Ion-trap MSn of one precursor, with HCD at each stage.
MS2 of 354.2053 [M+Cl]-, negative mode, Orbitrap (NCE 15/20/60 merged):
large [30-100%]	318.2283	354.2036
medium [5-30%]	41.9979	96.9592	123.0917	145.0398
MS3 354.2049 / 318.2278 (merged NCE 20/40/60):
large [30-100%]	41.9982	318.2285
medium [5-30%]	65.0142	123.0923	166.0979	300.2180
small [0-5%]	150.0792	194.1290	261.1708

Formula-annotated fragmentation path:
C17H29ClN5O-, minus ClH gives C17H28N5O-
1. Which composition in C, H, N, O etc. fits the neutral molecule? C17H29N5O
2. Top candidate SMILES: CC1(C)CC(=NNC(=O)c2cc(C(C)(C)C)[nH]n2)CC(C)(C)N1
3. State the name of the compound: 3-tert-butyl-N'-(2,2,6,6-tetramethyl-4-piperidinylidene)-1H-pyrazole-5-carbohydrazide
